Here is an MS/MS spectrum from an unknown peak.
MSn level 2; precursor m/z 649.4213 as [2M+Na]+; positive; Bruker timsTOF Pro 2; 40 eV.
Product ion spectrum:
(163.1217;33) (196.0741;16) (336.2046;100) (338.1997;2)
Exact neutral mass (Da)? 313.2154. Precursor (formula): C38H54N6NaO2+. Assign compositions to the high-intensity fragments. 336.2046 C19H27N3NaO+, 196.0741 C11H11NNaO+, 163.1217 C8H16N2Na+. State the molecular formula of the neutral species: C19H27N3O. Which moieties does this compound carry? tertiary amine; urea; benzene ring; pyrrolidine. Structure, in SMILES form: C1CC2CN(C(=O)NC3CCCc4ccccc43)CCC1N2C.
